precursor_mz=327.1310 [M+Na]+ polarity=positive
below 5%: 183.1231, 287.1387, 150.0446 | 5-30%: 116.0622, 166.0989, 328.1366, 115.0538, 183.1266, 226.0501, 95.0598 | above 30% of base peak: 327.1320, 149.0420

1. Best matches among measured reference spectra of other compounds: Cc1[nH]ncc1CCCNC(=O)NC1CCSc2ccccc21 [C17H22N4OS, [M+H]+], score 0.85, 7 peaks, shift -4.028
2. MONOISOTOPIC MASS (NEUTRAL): 304.1423
3. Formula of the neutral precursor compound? C16H20N2O4
4. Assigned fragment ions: 149.0420 C6H8NNaO2+; 95.0598 C5H7N2+
5. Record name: N-(2-hydroxy-3-methoxypropyl)-N-methyl-5-(4-methylphenyl)-1,3-oxazole-4-carboxamide
6. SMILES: c1cc(C)ccc1-c1ocnc1C(=O)N(C)CC(O)COC
7. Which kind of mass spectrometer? Bruker timsTOF Pro 2
8. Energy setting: 20/40/60 eV combined
9. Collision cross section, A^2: 176.8
